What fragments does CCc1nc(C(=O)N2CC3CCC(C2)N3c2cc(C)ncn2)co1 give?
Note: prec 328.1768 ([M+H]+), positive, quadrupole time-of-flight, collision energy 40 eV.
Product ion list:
79.0545; 4 "C6H7+" | 96.0447; 10 "C5H6NO+" | 110.0717; 16 "C5H8N3+" | 122.0720; 3 "C6H8N3+" | 124.0398; 100 "C6H6NO2+" | 134.0717; 4 "C7H8N3+" | 136.0806; 3 | 146.0722; 3 "C8H8N3+" | 147.0791; 5 | 148.0872; 10 "C8H10N3+" | 160.0878; 8 "C9H10N3+" | 162.1026; 3 "C9H12N3+" | 163.0869; 2 "C9H11N2O+" | 188.1188; 33 "C11H14N3+" | 205.1449; 2 "C11H17N4+" | 219.1133; 12 "C12H15N2O2+" | 231.1245; 6 "C12H15N4O+" | 328.1774; 33 "C17H22N5O2+"
